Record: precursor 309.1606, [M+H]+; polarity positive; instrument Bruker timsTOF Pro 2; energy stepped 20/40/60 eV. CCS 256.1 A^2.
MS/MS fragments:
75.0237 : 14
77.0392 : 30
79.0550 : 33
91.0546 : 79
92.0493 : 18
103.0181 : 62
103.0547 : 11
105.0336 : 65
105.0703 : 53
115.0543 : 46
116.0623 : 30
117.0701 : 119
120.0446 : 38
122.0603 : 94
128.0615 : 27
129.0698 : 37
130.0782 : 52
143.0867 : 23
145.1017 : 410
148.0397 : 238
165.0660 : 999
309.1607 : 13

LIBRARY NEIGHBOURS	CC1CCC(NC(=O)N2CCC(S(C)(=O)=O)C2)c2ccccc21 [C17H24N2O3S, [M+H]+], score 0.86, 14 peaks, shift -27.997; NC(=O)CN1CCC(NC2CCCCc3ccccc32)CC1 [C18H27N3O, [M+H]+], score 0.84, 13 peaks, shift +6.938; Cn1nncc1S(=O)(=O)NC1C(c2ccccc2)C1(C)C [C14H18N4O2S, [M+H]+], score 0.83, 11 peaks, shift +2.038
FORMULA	C19H20N2O2
FRAGMENTS	165.0660 C8H9N2O2+, 148.0397 C8H6NO2+, 145.1017 C11H13+, 122.0603 C7H8NO+, 117.0701 C9H9+, 105.0336 C7H5O+, 103.0181 C7H3O+, 91.0546 C7H7+
DIAGNOSTIC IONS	105.0336 = benzoyl; 91.0546 = benzyl/tropylium
RDBE	11
GROUPS	amide, benzene ring
SMILES	CC1(NC(=O)c2ccc(C(N)=O)cc2)CCc2ccccc2C1
NAME	N1-(2-methyl-1,2,3,4-tetrahydronaphthalen-2-yl)benzene-1,4-dicarboxamide
